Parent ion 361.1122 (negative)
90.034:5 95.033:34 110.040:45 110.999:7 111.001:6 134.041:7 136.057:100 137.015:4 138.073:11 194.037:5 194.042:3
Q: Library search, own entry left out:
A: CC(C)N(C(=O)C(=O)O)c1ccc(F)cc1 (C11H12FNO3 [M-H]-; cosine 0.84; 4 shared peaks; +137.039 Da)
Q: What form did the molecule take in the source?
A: [M-H]-
Q: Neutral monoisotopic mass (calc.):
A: 362.1197
Q: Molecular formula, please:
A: C19H20ClFN2O2
Q: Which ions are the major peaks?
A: 194.037 C10H9ClNO-; 138.073 C8H9FN-; 136.057 C8H7FN-; 134.041 C8H5FN-; 111.001 C6H4Cl-; 110.040 C6H5FN-; 90.034 C6H4N-
Q: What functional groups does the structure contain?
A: amide; benzene ring; aryl fluoride; aryl chloride
Q: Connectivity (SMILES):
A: CCN(C(=O)CCCNC(=O)c1ccc(Cl)cc1)c1ccc(F)cc1
Q: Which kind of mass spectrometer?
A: Bruker timsTOF Pro 2
Q: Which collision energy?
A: 60 eV
Q: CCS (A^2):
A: 183.1
